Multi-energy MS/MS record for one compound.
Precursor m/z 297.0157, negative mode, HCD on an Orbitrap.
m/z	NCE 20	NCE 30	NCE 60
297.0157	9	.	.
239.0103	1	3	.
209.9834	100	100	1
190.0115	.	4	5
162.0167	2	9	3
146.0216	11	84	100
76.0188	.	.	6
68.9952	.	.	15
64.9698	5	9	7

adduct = [M-H]-
fragments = 146.0216 C6H3F3N-; 68.9952 CF3-
formula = C9H9F3N2O4S
smiles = CN(CC(=O)O)S(=O)(=O)c1ccc(C(F)(F)F)nc1
